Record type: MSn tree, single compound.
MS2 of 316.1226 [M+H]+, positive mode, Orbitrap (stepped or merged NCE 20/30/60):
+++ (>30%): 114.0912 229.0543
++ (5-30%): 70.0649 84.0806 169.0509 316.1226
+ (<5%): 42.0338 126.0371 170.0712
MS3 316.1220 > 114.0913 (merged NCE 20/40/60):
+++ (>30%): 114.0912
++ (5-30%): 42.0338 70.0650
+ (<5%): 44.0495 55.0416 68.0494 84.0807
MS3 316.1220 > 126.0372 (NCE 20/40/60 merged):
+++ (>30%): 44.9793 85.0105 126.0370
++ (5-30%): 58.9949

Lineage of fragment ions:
C15H18N5OS+ -(C9H6N4S)-> C6H12NO+
C15H18N5OS+ -(C9H10N4O)-> C6H8NS+
Determine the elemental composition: C15H17N5OS. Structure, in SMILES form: c1ccc2c(c1)[nH]c1nc(SCCN3CCOCC3)nnc12.
